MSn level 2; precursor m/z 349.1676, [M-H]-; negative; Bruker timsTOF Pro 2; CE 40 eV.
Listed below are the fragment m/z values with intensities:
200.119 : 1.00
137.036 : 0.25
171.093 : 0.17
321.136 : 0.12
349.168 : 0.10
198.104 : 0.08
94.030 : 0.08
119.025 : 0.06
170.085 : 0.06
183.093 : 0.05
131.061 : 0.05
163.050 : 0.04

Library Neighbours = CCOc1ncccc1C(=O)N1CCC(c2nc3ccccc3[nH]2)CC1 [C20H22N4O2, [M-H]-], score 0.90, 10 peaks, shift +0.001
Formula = C20H22N4O2
Rdbe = 12
Smiles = CCOc1ncccc1C(=O)N1CCCC(c2nc3ccccc3[nH]2)C1
